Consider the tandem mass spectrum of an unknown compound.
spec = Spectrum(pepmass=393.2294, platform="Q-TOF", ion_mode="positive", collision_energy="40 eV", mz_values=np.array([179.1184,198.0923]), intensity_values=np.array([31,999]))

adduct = [M+H]+
formula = C23H28N4O2
rdbe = 12
smiles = c1ccncc1Oc1ccc(CNC2CCCOC2c2nccn2CC)cc1C
